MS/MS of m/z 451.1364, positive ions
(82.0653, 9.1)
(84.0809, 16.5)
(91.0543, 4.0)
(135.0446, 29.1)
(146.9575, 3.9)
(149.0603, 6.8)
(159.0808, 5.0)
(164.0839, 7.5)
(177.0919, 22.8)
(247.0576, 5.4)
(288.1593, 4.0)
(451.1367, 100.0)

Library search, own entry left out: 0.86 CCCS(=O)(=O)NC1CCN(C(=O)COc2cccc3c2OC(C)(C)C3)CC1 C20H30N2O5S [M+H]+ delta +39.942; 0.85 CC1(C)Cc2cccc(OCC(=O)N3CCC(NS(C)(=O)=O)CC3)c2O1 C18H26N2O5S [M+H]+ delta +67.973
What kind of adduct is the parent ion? [M+H]+
Neutral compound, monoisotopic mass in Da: 450.1283
State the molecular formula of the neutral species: C21H26N2O5S2
Fragment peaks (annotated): 177.0919 C11H13O2+; 164.0839 C10H12O2+; 159.0808 C11H11O+; 149.0603 C9H9O2+; 135.0446 C8H7O2+; 91.0543 C7H7+; 84.0809 C5H10N+; 82.0653 C5H8N+
Structure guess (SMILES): CC1(C)Cc2cccc(OCC(=O)N3CCC(NS(=O)(=O)c4cccs4)CC3)c2O1
Instrument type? Bruker timsTOF Pro 2
Collision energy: stepped 20/40/60 eV
CCS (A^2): 205.6
